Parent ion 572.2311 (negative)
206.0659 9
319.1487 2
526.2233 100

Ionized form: [M+HCOO]-
Possible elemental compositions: C20H37N3O13 (+0.5 ppm), C22H42NO9PS (+2.1 ppm), C24H41Cl2F2N3OS (+2.6 ppm), C24H43ClFNO4S2 (+4.3 ppm); 142 CHNOPSFCl formulas within 5 ppm
Identify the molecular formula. C20H37N3O13
What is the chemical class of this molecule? Organooxygen compounds / Carbohydrates and carbohydrate conjugates
Please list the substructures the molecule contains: alcohol; primary amine; secondary amine
Annotated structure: O(C1OC(CO)C(O)C2OC3(OC(C(N)CO)C(O)C(O)C3O)OC12)C1C(O)C(N)CC(NC)C1O
What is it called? hygromycin b
Organism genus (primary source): Streptomyces
Which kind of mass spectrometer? Orbitrap ID-X
CE: NCE 15%
